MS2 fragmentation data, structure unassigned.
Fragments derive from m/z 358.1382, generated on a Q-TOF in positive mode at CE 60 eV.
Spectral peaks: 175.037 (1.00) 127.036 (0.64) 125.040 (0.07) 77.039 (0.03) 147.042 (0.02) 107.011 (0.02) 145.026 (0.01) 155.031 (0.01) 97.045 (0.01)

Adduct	[M+H]+
Formula	C16H18F3N3O3
Smiles	CCc1nnc(C2CN(Cc3cc(O)cc(C(F)(F)F)c3)CCO2)o1
